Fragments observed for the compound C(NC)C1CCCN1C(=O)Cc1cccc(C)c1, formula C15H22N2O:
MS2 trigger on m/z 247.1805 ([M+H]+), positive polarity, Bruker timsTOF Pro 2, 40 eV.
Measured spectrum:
77.039 5
79.054 5
84.081 59
103.055 5
105.070 100
216.139 31
CCS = 160.0
